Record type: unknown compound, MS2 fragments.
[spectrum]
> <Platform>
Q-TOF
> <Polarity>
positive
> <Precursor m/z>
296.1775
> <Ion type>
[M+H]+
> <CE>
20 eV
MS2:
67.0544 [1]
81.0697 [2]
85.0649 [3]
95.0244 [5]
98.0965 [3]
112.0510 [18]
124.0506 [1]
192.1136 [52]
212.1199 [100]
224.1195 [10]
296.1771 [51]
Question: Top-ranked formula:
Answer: C15H22FN3O2
Question: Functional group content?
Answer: amide, pyrazole
Question: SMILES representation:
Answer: C1COCCC1n1nccc1C(=O)NC1CCCCC1F
Question: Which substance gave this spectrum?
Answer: rac-N-[(1R,2R)-2-fluorocyclohexyl]-1-(oxan-4-yl)-1H-pyrazole-5-carboxamide
